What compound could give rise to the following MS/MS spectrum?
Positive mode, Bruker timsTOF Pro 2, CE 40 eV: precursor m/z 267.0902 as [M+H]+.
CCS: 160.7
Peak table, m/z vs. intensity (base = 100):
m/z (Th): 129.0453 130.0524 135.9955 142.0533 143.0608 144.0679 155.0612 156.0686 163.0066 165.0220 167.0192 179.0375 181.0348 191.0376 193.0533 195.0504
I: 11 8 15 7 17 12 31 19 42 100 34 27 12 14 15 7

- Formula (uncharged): C13H15ClN2O2
- Molecular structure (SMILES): N#Cc1ccc(N2CCOC(COC)C2)cc1Cl
